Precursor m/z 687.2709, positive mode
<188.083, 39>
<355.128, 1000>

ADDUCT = [2M+Na]+
FORMULA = C17H21ClN4O
PRECURSOR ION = C34H42Cl2N8NaO2+
SMILES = C(C)(Cc1cc(C)[nH]n1)NC(=O)N1CCc2ccc(Cl)cc2C1
INSTRUMENT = Bruker timsTOF Pro 2
COLLISION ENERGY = 60 eV
CCS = 250.0
